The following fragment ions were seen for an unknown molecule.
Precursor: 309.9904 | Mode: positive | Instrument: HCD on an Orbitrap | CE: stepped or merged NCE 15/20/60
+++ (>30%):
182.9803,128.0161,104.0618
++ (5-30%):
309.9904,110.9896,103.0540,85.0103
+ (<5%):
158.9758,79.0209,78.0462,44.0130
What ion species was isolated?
[M+H]+
Formula:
C13H12BrNOS
Write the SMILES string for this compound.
CC(NC(=O)c1cccs1)c1ccc(Br)cc1
